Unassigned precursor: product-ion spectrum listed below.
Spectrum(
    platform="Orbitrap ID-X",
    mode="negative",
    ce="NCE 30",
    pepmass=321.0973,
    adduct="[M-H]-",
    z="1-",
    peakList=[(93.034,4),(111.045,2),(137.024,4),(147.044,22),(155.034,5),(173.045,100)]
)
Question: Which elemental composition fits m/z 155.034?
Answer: C7H7O4-
Question: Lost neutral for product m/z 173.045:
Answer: C9H8O2
Question: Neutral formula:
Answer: C16H18O7
Question: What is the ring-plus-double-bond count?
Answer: 8
Question: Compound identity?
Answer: 4-O-Cinnamoylquinic acid
Question: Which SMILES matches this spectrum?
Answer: O=C(C=Cc1ccccc1)OC1C(O)CC(O)(C(=O)O)CC1O
Question: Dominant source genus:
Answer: Viscum
